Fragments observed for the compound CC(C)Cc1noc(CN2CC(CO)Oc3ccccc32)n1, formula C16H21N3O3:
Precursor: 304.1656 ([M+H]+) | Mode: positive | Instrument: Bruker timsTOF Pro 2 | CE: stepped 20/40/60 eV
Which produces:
- strong (over 30%): 178.0872,122.0606
- medium (5 to 30%): 94.0659,193.0957,166.0830,147.0681,179.0839,113.0586,140.0681,147.0747,165.0776,122.0563,92.0590,95.0632,160.0728,221.0890
